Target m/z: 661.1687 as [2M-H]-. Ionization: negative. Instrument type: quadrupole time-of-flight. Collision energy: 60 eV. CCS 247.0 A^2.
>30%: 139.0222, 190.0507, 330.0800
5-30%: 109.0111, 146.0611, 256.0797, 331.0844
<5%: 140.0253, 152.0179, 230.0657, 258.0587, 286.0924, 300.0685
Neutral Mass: 331.0878
Formula: C17H17NO4S
Fragments: 330.0800 C17H16NO4S-, 190.0507 C10H8NO3-, 139.0222 C7H7OS-
Groups: carboxylic acid; amide; benzene ring; thiophene
Smiles: O=C(O)c1cccc(CCNC(=O)c2cc3c(s2)CCOC3)c1
Name: 3-[2-({4H,6H,7H-thieno[3,2-c]pyran-2-yl}formamido)ethyl]benzoic acid
